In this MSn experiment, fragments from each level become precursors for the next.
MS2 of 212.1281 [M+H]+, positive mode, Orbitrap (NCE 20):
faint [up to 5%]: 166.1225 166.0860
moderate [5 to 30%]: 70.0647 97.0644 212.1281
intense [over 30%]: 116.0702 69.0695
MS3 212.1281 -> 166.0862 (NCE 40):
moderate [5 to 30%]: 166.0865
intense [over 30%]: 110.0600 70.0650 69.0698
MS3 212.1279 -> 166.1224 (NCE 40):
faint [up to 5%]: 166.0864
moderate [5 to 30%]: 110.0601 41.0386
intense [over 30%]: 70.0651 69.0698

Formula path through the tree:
C11H18NO3+ -(C2H6O)-> C9H12NO2+
C11H18NO3+ -(CH2O2)-> C10H16NO+
{"formula": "C11H17NO3", "smiles": "O=C(O)C1CCCN1C(=O)C1CCCC1"}
